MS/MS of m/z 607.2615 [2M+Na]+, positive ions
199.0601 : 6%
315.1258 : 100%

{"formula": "C14H20N4OS", "precursor_ion": "C28H40N8NaO2S2+", "fragments": "315.1258 C14H20N4NaOS+", "rdbe": "7", "instrument": "Bruker timsTOF Pro 2", "collision_energy": "40 eV", "ccs": "229.5"}
